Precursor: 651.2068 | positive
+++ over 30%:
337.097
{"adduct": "[2M+Na]+", "formula": "C14H16F2N2O4", "fragments": "337.097 C14H16F2N2NaO4+", "instrument": "Bruker timsTOF Pro 2", "collision_energy": "20 eV", "ccs": "231.9"}
